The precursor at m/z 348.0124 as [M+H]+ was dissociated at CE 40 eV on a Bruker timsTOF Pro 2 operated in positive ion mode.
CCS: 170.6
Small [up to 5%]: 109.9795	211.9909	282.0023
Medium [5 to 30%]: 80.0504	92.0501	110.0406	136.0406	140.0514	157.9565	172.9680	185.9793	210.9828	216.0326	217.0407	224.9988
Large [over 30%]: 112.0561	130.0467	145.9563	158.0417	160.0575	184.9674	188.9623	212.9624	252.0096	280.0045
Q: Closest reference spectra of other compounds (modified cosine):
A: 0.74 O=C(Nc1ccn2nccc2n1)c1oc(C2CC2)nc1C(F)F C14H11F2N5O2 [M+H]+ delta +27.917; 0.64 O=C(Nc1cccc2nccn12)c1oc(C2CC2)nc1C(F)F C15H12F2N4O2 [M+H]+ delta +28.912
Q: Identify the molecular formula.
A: C13H9Cl2F2N3O2
Q: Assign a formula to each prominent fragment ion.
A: 160.0575 C7H8F2NO+, 158.0417 C7H6F2NO+, 145.9563 C5H2Cl2N+, 130.0467 C6H6F2N+, 112.0561 C6H7FN+
Q: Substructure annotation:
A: amide, pyridine, aryl chloride
Q: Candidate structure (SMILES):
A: O=C(Nc1ncc(Cl)cc1Cl)c1oc(C2CC2)nc1C(F)F
